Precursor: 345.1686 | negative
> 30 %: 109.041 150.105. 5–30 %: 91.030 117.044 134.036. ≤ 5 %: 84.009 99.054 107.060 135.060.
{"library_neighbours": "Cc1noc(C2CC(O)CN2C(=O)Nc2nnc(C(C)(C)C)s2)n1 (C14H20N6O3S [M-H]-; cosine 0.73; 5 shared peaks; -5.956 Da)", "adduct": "[M-H]-", "candidate_formulas": "C16H27F5S (+1.5 ppm), C16H22N6O3 (+1.6 ppm), C16H27FN2O3S (+9.3 ppm), C13H23F5N4O (-9.6 ppm); 49 CHNOPSFCl formulas within 10 ppm", "formula": "C16H22N6O3", "groups": "alcohol, urea, pyrrolidine", "smiles": "Cc1noc(C2CC(O)CN2C(=O)Nc2ccc(C(C)(C)C)nn2)n1", "instrument": "Bruker timsTOF Pro 2", "collision_energy": "60 eV", "ccs": "194.3"}
